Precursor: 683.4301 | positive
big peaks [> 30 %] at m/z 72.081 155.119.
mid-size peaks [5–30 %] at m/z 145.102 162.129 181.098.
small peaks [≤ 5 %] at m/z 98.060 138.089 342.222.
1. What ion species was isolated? [2M+H]+
2. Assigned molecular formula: C20H27N3O2
3. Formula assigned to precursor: C40H55N6O4+
4. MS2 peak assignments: 181.098 C9H13N2O2+; 162.129 C11H16N+; 155.119 C8H15N2O+; 145.102 C11H13+; 98.060 C5H8NO+; 72.081 C4H10N+
5. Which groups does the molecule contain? lactam, urea, benzene ring
6. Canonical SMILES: O=C(NCCC1Cc2ccccc2C1)NCC1CC(=O)N(C2CC2)C1
7. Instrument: Bruker timsTOF Pro 2
8. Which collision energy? 60 eV
9. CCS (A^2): 256.0
